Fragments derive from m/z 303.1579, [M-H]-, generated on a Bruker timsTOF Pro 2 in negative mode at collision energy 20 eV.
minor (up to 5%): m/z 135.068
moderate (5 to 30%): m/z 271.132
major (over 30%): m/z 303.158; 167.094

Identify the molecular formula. C14H20N6O2. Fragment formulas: 271.132 C13H15N6O-; 167.094 C7H11N4O-; 135.068 C6H7N4-. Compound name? 2-(3,5-dimethyl-1H-pyrazol-1-yl)-1-[(3S,4S)-3-methoxy-4-(1H-1,2,3-triazol-4-yl)pyrrolidin-1-yl]ethan-1-one. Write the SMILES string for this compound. COC1CN(C(=O)Cn2nc(C)cc2C)CC1c1c[nH]nn1.
